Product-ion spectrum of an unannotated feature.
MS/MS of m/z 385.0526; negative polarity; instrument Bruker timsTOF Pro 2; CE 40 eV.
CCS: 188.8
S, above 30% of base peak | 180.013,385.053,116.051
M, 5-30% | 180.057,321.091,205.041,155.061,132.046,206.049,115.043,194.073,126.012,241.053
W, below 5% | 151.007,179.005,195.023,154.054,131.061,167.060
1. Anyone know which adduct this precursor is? [M-H]-
2. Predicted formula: C18H15ClN4O2S
3. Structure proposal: c1cc(Cl)ccc1-n1nc(C)cc1NS(=O)(=O)c1cccc(CC#N)c1
